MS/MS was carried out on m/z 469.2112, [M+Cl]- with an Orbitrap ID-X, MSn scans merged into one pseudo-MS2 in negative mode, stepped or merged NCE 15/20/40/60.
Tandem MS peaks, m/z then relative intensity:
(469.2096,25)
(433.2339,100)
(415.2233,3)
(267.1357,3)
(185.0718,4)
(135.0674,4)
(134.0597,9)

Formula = C24H30N6O2
Smiles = C=CC(=O)Nc1cccc(Nc2cc(N3CCCCC3CCO)nc3c(CC)cnn23)c1
Name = CDK12-IN-E9
